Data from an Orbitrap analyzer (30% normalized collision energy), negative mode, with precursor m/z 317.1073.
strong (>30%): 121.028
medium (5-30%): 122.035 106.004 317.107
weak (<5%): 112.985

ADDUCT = [M-H]-
NEUTRAL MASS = 318.1150
CANDIDATE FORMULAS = C15H18N4O2S (-1.5 ppm), C13H12F2N8 (-2.3 ppm), C10H21F3N4S2 (-4.4 ppm), C9H24Cl2N6S (-4.5 ppm); 26 CHNOPSFCl formulas within 5 ppm
FORMULA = C15H18N4O2S
SMILES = C1COCCN1C(CNc1oc(C)nc1C#N)c1cccs1
